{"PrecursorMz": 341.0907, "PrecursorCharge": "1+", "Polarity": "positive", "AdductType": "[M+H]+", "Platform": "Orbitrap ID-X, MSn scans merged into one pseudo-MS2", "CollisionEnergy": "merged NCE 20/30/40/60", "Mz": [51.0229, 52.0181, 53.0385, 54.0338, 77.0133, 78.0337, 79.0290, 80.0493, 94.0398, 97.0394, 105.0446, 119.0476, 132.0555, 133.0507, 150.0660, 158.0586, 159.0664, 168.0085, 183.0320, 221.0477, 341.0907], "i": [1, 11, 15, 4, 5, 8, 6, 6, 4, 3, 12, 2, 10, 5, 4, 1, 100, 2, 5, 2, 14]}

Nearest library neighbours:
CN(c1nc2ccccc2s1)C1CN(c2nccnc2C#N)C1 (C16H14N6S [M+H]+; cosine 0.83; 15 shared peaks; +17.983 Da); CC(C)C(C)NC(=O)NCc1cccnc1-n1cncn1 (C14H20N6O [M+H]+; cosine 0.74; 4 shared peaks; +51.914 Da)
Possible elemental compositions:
C10H14F2N4O7 (+1.1 ppm), C16H13ClN6O (-1.5 ppm), C19H14F2N2S (-3.4 ppm), C8H19F3N4O3S2 (-4.8 ppm); 51 CHNOPSFCl formulas within 5 ppm
Best-fit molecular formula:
C16H13ClN6O
Major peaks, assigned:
183.0320 C8H8ClN2O+; 159.0664 C8H7N4+; 132.0555 C7H6N3+; 105.0446 C6H5N2+; 79.0290 C4H3N2+; 77.0133 C4HN2+; 53.0385 C4H5+; 52.0181 C3H2N+
In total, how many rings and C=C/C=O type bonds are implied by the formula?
13
Candidate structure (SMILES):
CN(c1nc2cc(Cl)ccc2o1)C1CN(c2nccnc2C#N)C1
